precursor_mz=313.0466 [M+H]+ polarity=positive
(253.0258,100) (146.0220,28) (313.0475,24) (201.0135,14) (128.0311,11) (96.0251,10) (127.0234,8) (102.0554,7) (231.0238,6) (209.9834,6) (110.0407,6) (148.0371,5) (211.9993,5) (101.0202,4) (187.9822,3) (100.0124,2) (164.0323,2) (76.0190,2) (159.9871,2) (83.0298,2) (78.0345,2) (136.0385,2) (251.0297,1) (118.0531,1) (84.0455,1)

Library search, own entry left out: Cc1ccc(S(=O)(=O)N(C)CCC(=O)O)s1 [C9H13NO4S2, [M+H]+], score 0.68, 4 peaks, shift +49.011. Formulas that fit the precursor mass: C10H11F3N2O4S (+0.5 ppm), C9H13ClF4O5 (+1.8 ppm), C15H8F4O3 (-5.2 ppm), C7H13Cl2F3N4O2 (+8.2 ppm), C6H13ClF3N4O3P (+8.8 ppm); 92 CHNOPSFCl formulas within 10 ppm. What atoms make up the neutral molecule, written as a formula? C10H11F3N2O4S. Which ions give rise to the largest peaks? 253.0258 C8H8F3N2O2S+; 211.9993 C6H5F3NO2S+; 209.9834 C6H3F3NO2S+; 148.0371 C6H5F3N+; 146.0220 C6H3F3N+; 128.0311 C6H4F2N+; 102.0554 C4H8NO2+. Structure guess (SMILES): CN(CCC(=O)O)S(=O)(=O)c1cccnc1C(F)(F)F. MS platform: Bruker timsTOF Pro 2. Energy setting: stepped 20/40/60 eV. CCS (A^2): 153.0.
